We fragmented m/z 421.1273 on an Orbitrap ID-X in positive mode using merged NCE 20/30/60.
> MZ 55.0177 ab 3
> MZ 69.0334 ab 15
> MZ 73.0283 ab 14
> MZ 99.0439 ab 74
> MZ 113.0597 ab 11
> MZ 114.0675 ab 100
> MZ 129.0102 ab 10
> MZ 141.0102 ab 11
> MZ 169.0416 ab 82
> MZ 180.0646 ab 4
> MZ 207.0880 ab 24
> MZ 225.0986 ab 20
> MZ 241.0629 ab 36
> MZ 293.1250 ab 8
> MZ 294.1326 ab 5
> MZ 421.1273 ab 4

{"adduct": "[M+H]+", "neutral_mass": "420.1200", "formula": "C19H21ClN4O5", "fragments": "241.0629 C12H14ClO3+, 207.0880 C9H11N4O2+, 169.0416 C9H10ClO+, 114.0675 C6H10O2+, 99.0439 C5H7O2+", "smiles": "Cn1c(=O)c2c(ncn2CCOC(=O)C(C)(C)Oc2ccc(Cl)cc2)n(C)c1=O", "name": "Etofylline clofibrate"}
